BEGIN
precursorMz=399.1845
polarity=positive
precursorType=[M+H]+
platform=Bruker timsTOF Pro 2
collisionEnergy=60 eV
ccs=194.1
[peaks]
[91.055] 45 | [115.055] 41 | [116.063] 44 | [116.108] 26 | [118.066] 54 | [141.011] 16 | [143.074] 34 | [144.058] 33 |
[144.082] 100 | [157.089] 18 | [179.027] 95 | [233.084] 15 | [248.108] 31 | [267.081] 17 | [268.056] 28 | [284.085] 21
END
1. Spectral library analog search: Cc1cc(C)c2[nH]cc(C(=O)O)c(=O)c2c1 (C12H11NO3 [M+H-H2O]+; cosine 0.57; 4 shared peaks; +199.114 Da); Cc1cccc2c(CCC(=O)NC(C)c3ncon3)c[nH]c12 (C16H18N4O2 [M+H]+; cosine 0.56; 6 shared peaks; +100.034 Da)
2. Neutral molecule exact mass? 398.1761
3. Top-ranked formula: C23H27ClN2O2
4. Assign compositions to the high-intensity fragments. 179.027 C10H8ClO+, 144.082 C10H10N+, 118.066 C8H8N+, 116.063 C9H8+, 91.055 C7H7+
5. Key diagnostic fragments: 91.055 = benzyl/tropylium
6. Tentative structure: OCC1CCN(Cc2ccccc2NCC2=Cc3cc(Cl)ccc3OC2)CC1
